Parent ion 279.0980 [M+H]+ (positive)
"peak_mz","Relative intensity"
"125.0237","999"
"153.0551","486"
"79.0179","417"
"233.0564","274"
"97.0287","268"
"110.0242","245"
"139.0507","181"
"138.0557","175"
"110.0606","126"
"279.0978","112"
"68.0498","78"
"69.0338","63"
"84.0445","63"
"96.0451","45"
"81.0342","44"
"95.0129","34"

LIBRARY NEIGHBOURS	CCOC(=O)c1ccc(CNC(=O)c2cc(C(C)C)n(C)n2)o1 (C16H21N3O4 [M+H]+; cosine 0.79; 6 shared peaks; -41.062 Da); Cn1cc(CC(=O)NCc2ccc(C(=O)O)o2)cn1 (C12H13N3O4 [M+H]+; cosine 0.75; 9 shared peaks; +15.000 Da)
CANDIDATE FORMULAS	C13H20ClFOS (-0.1 ppm), C13H14N2O5 (+1.6 ppm), C16H19ClS (+4.0 ppm); 30 CHNOPSFCl formulas within 10 ppm
FORMULA	C13H14N2O5
SMILES	CCOC(=O)c1ccc(CNC(=O)c2cc(C)on2)o1
INSTRUMENT	Bruker timsTOF Pro 2
COLLISION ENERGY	20/40/60 eV combined
CCS	159.4
